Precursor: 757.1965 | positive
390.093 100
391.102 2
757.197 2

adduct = [2M+Na]+
formula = C16H21N3O3S2
instrument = Bruker timsTOF Pro 2
collision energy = 20 eV
ccs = 257.9
